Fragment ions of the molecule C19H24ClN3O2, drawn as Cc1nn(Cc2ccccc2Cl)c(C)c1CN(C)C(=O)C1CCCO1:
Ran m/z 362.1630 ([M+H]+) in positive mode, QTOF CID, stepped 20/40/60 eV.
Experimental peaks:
1) 89.0397,6 = C7H5+
2) 99.0005,4
3) 109.0771,5 = C6H9N2+
4) 125.0161,100 = C7H6Cl+
5) 142.0868,4 = C7H12NO2+
6) 233.0848,33 = C13H14ClN2+
7) 362.1634,84 = C19H25ClN3O2+
